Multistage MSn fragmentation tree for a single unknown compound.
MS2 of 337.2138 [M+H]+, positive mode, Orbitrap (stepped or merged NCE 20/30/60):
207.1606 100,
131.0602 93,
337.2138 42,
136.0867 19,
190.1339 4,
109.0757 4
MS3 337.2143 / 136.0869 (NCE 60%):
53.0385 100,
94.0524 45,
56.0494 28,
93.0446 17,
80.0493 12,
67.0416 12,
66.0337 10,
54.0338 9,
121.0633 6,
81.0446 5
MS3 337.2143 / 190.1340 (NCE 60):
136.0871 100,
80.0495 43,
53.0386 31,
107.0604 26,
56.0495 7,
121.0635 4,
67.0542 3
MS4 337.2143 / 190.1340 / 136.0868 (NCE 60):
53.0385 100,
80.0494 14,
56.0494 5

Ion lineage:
C19H25N6+, minus C12H15N3 gives C7H10N3+
C19H25N6+, minus C8H9N3 gives C11H16N3+, minus C4H6 gives C7H10N3+
Formula: C19H24N6
Smiles: N1(c2cc(CC)ncn2)CCC(NCc2ccc3nc[nH]c3c2)CC1
